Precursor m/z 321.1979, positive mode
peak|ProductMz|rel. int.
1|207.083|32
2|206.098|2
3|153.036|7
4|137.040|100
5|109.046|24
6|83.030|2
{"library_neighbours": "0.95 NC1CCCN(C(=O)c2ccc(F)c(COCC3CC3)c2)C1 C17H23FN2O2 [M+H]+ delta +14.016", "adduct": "[M+H]+", "neutral_mass": "320.1900", "candidate_formulas": "C18H25FN2O2 (+1.9 ppm), C16H30FO3P (-3.2 ppm), C17H30ClFO2 (-3.8 ppm), C13H25F5N2O (+6.0 ppm); 18 CHNOPSFCl formulas within 10 ppm", "formula": "C18H25FN2O2", "precursor_ion": "C18H26FN2O2+", "diagnostic_ions": "109.046 = fluorobenzyl", "smiles": "CNCC1CCN(C(=O)c2ccc(F)c(COCC3CC3)c2)C1", "instrument": "Bruker timsTOF Pro 2", "collision_energy": "40 eV", "ccs": "183.7"}
